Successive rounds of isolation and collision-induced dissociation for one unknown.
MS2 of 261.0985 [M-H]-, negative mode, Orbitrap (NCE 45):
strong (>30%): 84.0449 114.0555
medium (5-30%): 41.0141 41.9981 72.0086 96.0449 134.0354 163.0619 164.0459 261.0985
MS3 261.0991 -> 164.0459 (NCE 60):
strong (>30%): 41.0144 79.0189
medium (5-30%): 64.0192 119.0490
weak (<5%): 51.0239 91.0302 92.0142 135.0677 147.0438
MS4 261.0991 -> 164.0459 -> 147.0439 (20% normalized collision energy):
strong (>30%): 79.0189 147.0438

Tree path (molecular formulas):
C12H13N4O3- -(C5H7NO)-> C7H6N3O2- -(HO)-> C7H5N3O-
- Elemental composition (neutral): C12H14N4O3
- Tentative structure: O=C(NCc1nc(-c2ccco2)n[nH]1)C1CCCO1
